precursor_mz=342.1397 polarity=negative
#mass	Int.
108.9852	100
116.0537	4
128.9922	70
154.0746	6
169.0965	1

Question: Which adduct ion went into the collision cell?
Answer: [M-H]-
Question: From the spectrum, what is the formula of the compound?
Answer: C16H23ClFN3O2
Question: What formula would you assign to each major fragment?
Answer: 128.9922 C6H3ClF-, 108.9852 C6H2Cl-
Question: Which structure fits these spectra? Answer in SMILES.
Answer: CCC(C)NC(=O)C(C)NC(=O)N(C)Cc1ccc(Cl)c(F)c1
Question: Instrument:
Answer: Bruker timsTOF Pro 2
Question: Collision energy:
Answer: 60 eV
Question: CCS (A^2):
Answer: 183.2
